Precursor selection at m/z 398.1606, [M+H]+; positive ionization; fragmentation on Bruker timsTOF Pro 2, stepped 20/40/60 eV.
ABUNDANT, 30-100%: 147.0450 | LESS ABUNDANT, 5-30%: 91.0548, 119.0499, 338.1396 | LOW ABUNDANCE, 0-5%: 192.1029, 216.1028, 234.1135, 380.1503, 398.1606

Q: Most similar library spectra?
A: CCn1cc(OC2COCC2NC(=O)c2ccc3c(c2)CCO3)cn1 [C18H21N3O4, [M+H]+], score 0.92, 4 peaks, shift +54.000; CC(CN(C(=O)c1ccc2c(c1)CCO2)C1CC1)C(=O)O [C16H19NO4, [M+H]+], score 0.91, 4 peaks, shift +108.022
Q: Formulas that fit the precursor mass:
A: C22H23NO6 (+2.0 ppm), C10H26F3N7O2S2 (-2.1 ppm), C16H24F4N3O2P (-2.3 ppm), C26H23NOS (+8.3 ppm); 107 CHNOPSFCl formulas within 10 ppm
Q: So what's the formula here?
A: C22H23NO6
Q: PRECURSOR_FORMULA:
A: C22H24NO6+
Q: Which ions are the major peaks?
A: 338.1396 C20H20NO4+, 192.1029 C11H14NO2+, 147.0450 C9H7O2+, 119.0499 C8H7O+, 91.0548 C7H7+
Q: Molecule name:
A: 2-[2-(2,3-dihydro-1-benzofuran-5-carbonyl)-6,7-dimethoxy-1,2,3,4-tetrahydroisoquinolin-1-yl]acetic acid
Q: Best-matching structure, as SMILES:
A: COc1cc2c(cc1OC)C(CC(=O)O)N(C(=O)c1ccc3c(c1)CCO3)CC2
